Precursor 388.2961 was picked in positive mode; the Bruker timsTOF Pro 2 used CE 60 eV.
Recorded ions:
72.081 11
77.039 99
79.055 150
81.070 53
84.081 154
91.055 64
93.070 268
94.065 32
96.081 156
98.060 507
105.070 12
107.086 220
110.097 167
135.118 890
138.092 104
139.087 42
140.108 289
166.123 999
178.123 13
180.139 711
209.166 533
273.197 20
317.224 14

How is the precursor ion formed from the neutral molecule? [M+H]+
What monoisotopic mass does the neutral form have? 387.2886
Ion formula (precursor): C23H38N3O2+
Class-specific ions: 84.081 = tetrahydropyridinium (piperidine type)
Determine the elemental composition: C23H37N3O2
Candidate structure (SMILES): O=C(CN1CCC(CC(=O)N2CCCC2)CC1)NC1C2CC3CC(C2)CC1C3
